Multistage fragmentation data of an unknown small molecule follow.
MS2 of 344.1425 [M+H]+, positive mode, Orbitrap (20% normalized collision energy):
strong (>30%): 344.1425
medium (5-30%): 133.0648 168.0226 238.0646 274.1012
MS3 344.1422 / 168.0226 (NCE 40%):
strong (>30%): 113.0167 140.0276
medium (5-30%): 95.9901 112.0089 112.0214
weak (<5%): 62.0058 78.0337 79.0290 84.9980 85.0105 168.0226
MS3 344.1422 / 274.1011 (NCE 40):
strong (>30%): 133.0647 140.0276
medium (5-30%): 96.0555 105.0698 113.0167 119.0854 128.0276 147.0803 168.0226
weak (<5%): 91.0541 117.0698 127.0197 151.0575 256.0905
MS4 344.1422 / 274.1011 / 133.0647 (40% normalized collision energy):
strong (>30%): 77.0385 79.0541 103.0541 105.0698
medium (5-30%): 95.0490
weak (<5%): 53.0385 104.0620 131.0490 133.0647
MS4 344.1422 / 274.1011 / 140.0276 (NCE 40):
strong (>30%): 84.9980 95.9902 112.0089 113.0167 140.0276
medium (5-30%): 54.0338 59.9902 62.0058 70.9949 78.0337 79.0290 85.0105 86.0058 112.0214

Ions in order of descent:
C18H22N3O2S+, minus C12H16O gives C6H6N3OS+
C18H22N3O2S+, minus C4H6O gives C14H16N3OS+, minus C5H7N3S gives C9H9O+
C18H22N3O2S+, minus C4H6O gives C14H16N3OS+, minus C9H10O gives C5H6N3S+
1. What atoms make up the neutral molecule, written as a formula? C18H21N3O2S
2. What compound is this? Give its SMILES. Cc1ccc(C(=O)CSc2ccc(NC(=O)C(C)C)nn2)c(C)c1
